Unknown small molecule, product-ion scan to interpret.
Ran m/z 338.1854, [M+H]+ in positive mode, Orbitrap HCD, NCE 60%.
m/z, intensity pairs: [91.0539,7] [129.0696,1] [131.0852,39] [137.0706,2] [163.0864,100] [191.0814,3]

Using [M+H]+, the arithmetic 338.1854 - 1.0073 gives 337.1781 Da for M.
There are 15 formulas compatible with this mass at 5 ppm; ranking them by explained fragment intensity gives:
C20H23N3O2 -2.7 ppm, 100%
C13H20FN9O +1.9 ppm, 98%
C15H24ClN7 -0.1 ppm, 97%
C13H23N9S -4.7 ppm, 33%
Rather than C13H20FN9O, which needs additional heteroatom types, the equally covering C20H23N3O2 is selected (-2.7 ppm, RDBE 11).
Annotated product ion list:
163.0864 C9H11N2O+, loss of C11H13NO
131.0852 C10H11+, loss of C10H13N3O2
91.0539 C7H7+, loss of C13H17N3O2; benzyl/tropylium
Confirmed: c1cccc2c1CCCC2NC(=O)C(C)n1nc2c(cc1=O)CCC2 (C20H23N3O2).
